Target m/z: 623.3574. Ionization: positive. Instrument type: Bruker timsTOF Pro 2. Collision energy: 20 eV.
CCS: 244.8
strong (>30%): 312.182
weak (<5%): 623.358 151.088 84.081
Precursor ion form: [2M+H]+
Which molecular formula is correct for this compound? C17H21N5O
Which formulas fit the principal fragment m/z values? 312.182 C17H22N5O+
Structural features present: amide, secondary amine, benzene ring, pyrrolidine
Propose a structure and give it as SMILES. Cc1ccc2c(c1)CCN2C(=O)c1cn(CC2CCCN2)nn1
